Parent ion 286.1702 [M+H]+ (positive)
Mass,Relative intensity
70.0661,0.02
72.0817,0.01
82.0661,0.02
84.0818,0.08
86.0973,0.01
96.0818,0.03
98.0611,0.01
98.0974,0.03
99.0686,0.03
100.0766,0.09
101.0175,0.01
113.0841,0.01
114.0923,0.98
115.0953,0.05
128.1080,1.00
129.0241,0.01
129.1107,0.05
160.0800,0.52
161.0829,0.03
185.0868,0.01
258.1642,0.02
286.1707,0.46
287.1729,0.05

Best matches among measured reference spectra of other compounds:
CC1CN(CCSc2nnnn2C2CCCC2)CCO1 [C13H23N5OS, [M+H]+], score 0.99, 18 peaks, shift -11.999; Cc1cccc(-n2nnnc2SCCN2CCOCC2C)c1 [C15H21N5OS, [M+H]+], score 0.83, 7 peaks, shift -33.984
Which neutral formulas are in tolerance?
C12H23N5OS (+2.1 ppm), C7H18F3N9 (-2.8 ppm), C17H20FN3 (-4.2 ppm), C9H21F2N5O3 (+5.9 ppm); 12 CHNOPSFCl formulas within 10 ppm
Molecular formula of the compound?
C12H23N5OS
Parent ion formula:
C12H24N5OS+
Which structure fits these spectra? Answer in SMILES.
CC(C)Cn1nnnc1SCCN1CCOC(C)C1
MS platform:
Bruker timsTOF Pro 2
Which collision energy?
20/40/60 eV combined
CCS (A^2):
165.4
